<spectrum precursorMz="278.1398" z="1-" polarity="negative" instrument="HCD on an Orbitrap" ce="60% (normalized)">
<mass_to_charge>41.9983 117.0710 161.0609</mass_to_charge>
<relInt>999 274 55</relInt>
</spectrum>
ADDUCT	[M-H]-
NEUTRAL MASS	279.1471
CANDIDATE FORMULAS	C15H21NO4 (+0.1 ppm), C8H21N7O2S (-2.4 ppm), C10H22ClN5O2 (+3.1 ppm), C16H17N5 (-4.7 ppm); 9 CHNOPSFCl formulas within 5 ppm
FORMULA	C15H21NO4
FRAGMENTS	161.0609 C10H9O2-, 117.0710 C9H9-, 41.9983 CNO-
SMILES	Cc1ccc(CC(NC(=O)OC(C)(C)C)C(=O)O)cc1
